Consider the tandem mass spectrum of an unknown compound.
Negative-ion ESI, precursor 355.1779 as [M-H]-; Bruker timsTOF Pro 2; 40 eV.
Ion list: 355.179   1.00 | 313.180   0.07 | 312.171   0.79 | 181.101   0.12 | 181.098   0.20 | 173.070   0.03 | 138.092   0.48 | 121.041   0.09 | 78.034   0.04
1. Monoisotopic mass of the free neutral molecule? 356.1848
2. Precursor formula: C19H23N4O3-
3. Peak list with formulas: 312.171 C18H22N3O2-, 181.098 C9H13N2O2-, 138.092 C8H12NO-
4. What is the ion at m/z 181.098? C9H13N2O2-
5. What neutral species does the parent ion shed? CHNO (isocyanic acid) to 312.171
6. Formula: C19H24N4O3
7. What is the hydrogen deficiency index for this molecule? 10
8. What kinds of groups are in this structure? amide; imide; urea; pyridine; pyrrolidine
9. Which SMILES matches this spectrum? C1(=O)NC2(CCCCCC2)C(=O)N1C1CCN(C(=O)c2ccncc2)C1
